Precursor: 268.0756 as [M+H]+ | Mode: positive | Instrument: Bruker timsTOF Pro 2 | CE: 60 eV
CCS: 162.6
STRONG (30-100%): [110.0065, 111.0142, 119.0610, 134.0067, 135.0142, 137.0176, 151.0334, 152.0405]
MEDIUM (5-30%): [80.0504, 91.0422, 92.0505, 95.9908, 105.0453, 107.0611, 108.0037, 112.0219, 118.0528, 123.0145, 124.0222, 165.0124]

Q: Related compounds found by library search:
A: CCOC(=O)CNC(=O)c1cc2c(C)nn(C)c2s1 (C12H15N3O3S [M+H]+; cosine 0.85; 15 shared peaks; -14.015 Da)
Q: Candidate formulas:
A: C9H7F2N7O (+1.2 ppm), C11H13N3O3S (+2.1 ppm), C10H16Cl2FN3 (-8.3 ppm), C11H16ClF2NS (+8.7 ppm); 28 CHNOPSFCl formulas within 10 ppm
Q: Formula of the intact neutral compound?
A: C11H13N3O3S
Q: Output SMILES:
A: N(CC(=O)OC)C(=O)c1cc2c(C)nn(C)c2s1
